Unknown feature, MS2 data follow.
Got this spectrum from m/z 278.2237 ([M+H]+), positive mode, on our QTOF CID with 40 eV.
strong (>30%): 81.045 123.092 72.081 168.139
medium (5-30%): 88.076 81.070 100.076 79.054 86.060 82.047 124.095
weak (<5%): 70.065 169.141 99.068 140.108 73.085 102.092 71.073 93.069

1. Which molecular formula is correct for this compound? C16H27N3O
2. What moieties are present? tertiary amine; imidazole
3. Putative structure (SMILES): CC(C)n1ccnc1CN1CCOCC(C2CCC2)C1
